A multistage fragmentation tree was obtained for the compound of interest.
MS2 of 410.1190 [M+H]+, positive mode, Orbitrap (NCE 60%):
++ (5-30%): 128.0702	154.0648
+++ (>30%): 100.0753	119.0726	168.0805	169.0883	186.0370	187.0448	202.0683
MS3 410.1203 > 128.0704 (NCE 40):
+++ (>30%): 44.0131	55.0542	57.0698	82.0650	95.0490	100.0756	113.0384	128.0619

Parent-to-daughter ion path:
C18H24N3O4S2+ -(C12H14N2O2S2)-> C6H10NO2+
{"formula": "C18H23N3O4S2", "smiles": "C(CCC(N)=O)CC(=O)NC(C)c1ccccc1NS(=O)(=O)c1cccs1"}
